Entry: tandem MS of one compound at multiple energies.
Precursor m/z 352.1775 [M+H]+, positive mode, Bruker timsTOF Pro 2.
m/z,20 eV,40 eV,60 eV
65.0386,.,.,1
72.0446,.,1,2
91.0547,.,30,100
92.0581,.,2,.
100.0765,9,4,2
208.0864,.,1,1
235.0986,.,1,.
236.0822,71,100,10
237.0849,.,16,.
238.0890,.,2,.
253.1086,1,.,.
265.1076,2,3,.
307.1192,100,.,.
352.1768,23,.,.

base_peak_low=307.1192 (C17H15N4O2+); base_peak_high=91.0547 (C7H7+)
Note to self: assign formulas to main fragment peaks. 307.1192 C17H15N4O2+; 236.0822 C14H10N3O+; 91.0547 C7H7+. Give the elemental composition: C19H21N5O2. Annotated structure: CN(C)C(=O)CCNC(=O)c1cnc2c(cnn2Cc2ccccc2)c1.
